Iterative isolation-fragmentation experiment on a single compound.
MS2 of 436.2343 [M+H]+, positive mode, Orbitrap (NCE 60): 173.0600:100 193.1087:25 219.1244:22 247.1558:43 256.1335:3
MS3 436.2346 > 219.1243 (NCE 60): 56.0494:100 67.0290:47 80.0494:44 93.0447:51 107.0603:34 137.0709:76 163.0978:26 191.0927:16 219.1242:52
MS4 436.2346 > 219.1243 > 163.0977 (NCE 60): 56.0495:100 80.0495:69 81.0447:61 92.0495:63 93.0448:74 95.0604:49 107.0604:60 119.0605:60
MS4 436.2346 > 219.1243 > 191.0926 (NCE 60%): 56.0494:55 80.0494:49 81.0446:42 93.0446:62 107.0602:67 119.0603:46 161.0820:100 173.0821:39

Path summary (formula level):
C24H30N5O3+ -(C13H15NO2)-> C11H15N4O+ -(C3H4O)-> C8H11N4+
C24H30N5O3+ -(C13H15NO2)-> C11H15N4O+ -(C2H4)-> C9H11N4O+
1. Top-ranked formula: C24H29N5O3
2. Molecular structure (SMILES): CCc1ccc2occ(C(=O)NC3CCCN(c4cc(N5CCOCC5)ncn4)C3)c2c1
